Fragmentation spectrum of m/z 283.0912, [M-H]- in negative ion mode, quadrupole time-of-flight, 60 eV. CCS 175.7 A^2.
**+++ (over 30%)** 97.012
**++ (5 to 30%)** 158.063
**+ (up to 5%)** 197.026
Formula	C16H16N2OS
Smiles	C(C)(C)(C#N)c1ccc(NC(=O)c2ccc(C)s2)cc1
Name	N-[4-(1-cyano-1-methylethyl)phenyl]-5-methylthiophene-2-carboxamide
